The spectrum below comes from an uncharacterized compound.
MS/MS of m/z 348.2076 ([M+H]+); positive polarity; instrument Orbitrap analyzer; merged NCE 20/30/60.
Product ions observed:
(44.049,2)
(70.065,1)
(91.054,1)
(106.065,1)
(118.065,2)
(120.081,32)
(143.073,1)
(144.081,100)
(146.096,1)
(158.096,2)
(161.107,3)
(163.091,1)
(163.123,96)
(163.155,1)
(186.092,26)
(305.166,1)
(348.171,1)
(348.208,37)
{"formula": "C22H25N3O", "smiles": "Cn1ccc2cc(CCC(=O)N3CCN(c4ccccc4)CC3)ccc21", "name": "3-(1-METHYL-1H-INDOL-5-YL)-1-(4-PHENYLPIPERAZIN-1-YL)PROPAN-1-ONE"}
